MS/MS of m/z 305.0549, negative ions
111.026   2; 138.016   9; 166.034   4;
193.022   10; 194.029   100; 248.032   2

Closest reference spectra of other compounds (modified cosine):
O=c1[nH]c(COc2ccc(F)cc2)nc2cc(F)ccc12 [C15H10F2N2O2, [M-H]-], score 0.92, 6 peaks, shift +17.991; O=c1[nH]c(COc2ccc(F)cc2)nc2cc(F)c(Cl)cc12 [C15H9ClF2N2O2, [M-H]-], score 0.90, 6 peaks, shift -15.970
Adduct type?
[M-H]-
Best-fit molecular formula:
C15H9F3N2O2
Annotated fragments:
194.029 C9H4F2N2O-; 193.022 C9H3F2N2O-; 166.034 C8H4F2N2-
Which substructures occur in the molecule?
benzene ring; pyrimidine; aryl fluoride
Inferred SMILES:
O=c1[nH]c(COc2ccc(F)cc2)nc2cc(F)c(F)cc12
Name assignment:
6,7-difluoro-2-[(4-fluorophenoxy)methyl]-3,4-dihydroquinazolin-4-one
Which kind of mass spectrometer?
Bruker timsTOF Pro 2
Collision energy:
40 eV
CCS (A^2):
163.6
